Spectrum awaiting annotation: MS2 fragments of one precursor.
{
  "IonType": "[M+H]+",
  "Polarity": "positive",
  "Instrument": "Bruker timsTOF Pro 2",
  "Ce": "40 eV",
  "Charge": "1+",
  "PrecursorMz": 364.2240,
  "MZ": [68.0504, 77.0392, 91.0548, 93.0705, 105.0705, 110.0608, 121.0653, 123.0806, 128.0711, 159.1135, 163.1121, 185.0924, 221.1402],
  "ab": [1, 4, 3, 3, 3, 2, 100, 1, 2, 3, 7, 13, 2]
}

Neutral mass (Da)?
363.2158
Which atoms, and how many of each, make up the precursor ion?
C19H30N3O4+
Which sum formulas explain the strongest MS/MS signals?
185.0924 C8H13N2O3+; 163.1121 C11H15O+; 121.0653 C8H9O+; 91.0548 C7H7+; 77.0392 C6H5+
Label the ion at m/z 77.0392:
C6H5+
Determine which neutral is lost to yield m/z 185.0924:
C11H17NO
Identify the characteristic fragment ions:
91.0548 = benzyl/tropylium; 77.0392 = phenyl
Q: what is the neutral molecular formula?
C19H29N3O4
Total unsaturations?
7
Functional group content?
amide; alcohol; urea; benzene ring; pyrrolidine
Proposed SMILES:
CNC(=O)CC1CN(C(=O)NCc2ccc(C)cc2OC(C)C)CC1O
